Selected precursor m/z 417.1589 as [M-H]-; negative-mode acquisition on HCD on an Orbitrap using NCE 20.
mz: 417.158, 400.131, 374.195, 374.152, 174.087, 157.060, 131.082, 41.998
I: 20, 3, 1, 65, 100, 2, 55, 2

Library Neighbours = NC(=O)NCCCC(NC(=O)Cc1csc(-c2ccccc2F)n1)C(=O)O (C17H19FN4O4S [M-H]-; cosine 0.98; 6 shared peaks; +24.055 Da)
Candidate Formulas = C12H25ClF2N8O4 (+1.5 ppm), C12H30N6O6S2 (-1.6 ppm), C20H26N4O4S (-3.1 ppm); 76 CHNOPSFCl formulas within 5 ppm
Formula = C20H26N4O4S
Class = Organic acids and derivatives > Carboxylic acids and derivatives > Amino acids, peptides, and analogues
Smiles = CC(C)c1ccc(-c2nc(CC(=O)NC(CCCNC(N)=O)C(=O)O)cs2)cc1
